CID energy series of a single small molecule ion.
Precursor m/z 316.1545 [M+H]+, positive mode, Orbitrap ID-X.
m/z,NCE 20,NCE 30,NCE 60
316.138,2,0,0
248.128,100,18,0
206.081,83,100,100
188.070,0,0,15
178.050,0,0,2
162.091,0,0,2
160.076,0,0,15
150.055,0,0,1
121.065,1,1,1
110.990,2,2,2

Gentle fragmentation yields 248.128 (C14H18NO3+) as the main ion, while stronger fragmentation makes 206.081 (C11H12NO3+) the main ion.
FRAGMENTS	248.128 C14H18NO3+; 206.081 C11H12NO3+; 188.070 C11H10NO2+; 160.076 C10H10NO+
FORMULA	C18H21NO4
SMILES	CC1=C(C(=O)OC(C)C)C(c2ccco2)C2=C(CCCC2=O)N1
NAME	propan-2-yl 4-(furan-2-yl)-2-methyl-5-oxo-1,4,5,6,7,8-hexahydroquinoline-3-carboxylate
